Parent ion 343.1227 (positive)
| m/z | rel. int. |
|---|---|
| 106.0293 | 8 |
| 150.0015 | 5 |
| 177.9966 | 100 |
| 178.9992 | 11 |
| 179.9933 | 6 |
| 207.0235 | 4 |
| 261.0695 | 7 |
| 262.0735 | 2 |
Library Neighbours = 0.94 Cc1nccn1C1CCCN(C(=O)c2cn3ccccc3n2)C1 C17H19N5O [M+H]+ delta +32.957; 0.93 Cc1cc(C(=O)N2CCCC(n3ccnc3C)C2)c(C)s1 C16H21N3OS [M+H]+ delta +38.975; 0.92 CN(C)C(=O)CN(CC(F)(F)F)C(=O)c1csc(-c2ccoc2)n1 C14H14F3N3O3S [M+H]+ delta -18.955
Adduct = [M+H]+
Formula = C17H18N4O2S
Precursor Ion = C17H19N4O2S+
Smiles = Cc1nccn1C1CCCN(C(=O)c2csc(-c3ccco3)n2)C1
Instrument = Bruker timsTOF Pro 2
Collision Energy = 40 eV
Ccs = 179.5
